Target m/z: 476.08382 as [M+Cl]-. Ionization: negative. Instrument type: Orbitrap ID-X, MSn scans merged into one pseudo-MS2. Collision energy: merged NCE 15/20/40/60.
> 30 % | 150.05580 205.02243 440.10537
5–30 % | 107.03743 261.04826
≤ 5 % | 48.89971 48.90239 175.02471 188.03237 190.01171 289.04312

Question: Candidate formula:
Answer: C19H18F3N3O6
Question: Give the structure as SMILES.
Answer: CC(=O)Nc1ccc(OCC(C)(O)C(=O)Nc2ccc([N+](=O)[O-])c(C(F)(F)F)c2)cc1
Question: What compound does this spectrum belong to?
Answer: Andarine
